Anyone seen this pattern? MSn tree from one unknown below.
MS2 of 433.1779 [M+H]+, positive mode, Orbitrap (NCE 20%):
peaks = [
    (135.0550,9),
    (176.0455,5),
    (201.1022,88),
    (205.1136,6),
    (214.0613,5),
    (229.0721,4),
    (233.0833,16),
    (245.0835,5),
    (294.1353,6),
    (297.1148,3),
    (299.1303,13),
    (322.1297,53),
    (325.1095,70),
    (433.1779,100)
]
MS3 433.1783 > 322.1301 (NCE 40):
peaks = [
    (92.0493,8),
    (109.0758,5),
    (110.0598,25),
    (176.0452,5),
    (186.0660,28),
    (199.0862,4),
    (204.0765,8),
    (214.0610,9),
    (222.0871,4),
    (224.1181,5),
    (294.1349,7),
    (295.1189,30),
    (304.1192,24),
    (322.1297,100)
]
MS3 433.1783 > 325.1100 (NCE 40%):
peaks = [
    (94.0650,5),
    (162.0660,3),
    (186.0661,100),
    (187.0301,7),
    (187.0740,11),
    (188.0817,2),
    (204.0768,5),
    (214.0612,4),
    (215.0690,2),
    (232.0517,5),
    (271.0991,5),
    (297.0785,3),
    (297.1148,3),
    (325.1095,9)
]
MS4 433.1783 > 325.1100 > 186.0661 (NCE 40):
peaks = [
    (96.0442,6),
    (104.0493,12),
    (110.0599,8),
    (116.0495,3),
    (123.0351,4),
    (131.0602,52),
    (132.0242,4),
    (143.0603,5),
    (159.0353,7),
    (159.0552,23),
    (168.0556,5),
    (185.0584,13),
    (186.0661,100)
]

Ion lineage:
C23H22FN6O2+ -(C6H6FN)-> C17H16N5O2+
C23H22FN6O2+ -(C6H8N2)-> C17H14FN4O2+ -(C7H6FNO)-> C10H8N3O+
Formula: C23H21FN6O2. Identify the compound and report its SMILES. Cc1cccc(NC(=O)C2CCCN(c3ncnc4onc(-c5ccc(F)cc5)c34)C2)n1.
